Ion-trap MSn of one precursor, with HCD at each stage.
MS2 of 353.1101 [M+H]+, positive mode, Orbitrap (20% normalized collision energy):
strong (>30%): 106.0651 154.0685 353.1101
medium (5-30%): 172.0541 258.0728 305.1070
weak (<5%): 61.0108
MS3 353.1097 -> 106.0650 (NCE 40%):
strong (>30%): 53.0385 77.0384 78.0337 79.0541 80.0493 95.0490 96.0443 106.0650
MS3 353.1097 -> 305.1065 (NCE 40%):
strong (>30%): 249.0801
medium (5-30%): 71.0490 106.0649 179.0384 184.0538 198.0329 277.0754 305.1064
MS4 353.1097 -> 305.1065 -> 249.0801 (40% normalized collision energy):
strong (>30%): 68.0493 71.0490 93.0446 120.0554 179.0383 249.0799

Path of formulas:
C15H21N4O2S2+ -(C8H13N3O2S2)-> C7H8N+
C15H21N4O2S2+ -(CH4S)-> C14H17N4O2S+ -(C3H4O)-> C11H13N4OS+
{"formula": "C15H20N4O2S2", "smiles": "CSCCC(C(=O)Nc1nnc(C2CCCO2)s1)n1cccc1"}
